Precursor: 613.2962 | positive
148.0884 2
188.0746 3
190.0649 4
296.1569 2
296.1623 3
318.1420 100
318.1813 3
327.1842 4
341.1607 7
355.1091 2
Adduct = [2M+Na]+
Formula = C14H21N3O4
Fragments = 318.1420 C14H21N3NaO4+
Groups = carboxylic acid; amide; pyrrolidine
Smiles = CC(C)(C)c1noc(CCC(=O)N2CCC(C(=O)O)C2)n1
Instrument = Bruker timsTOF Pro 2
Collision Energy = 20/40/60 eV combined
Ccs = 232.6
